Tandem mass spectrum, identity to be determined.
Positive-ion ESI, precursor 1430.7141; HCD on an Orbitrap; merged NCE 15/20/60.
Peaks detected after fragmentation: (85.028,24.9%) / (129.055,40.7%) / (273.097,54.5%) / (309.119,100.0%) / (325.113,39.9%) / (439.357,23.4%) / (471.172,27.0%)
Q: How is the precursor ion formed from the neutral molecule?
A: [M+NH4]+
Q: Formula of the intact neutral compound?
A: C66H108O32
Q: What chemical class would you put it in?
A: Prenol lipids / Terpene glycosides
Q: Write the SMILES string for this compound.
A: CC1OC(OC2C(CO)OC(OCC3OC(OC(=O)C45CCC(C)(C)CC4C4=CCC6C7(C)CCC(OC8OC(CO)C(O)C(OC9OC(CO)C(O)C(O)C9O)C8O)C(C)(C)C7CCC6(C)C4(C)CC5)C(O)C(O)C3O)C(O)C2O)C(O)C(O)C1OC1OC(CO)C(O)C(O)C1O
